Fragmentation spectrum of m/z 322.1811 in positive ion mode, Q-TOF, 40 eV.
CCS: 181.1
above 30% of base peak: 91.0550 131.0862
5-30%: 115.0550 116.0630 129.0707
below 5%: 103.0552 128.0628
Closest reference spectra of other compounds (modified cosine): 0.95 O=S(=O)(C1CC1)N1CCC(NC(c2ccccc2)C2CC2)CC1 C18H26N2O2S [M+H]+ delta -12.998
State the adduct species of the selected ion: [M+H]+
Enter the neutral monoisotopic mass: 321.1729
Formula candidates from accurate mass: C12H25FN5O2P (+2.6 ppm), C21H23NO2 (+2.9 ppm), C13H28ClN5S (-4.9 ppm); 23 CHNOPSFCl formulas within 10 ppm
Suggest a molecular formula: C21H23NO2
Report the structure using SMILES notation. O=C(NC1CC(c2ccccc2)C1)C1(O)CCc2ccccc2C1
